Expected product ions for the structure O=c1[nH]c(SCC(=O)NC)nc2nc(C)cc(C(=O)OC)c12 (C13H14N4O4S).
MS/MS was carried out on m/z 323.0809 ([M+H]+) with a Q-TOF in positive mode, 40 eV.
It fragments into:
Tall, 30-100%: [232.0179 [C10H6N3O2S+]]
Medium, 5-30%: [173.0351 [C9H5N2O2+], 205.0074 [C9H5N2O2S+], 205.0613, 218.0565 [C10H8N3O3+], 235.0181 [C10H7N2O3S+], 260.0134 [C11H6N3O3S+]]
Short, 0-5%: [146.0243, 177.0123 [C8H5N2OS+], 204.0228 [C9H6N3OS+], 264.0445 [C11H10N3O3S+], 292.0387 [C12H10N3O4S+]]
Ion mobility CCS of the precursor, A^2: 172.7
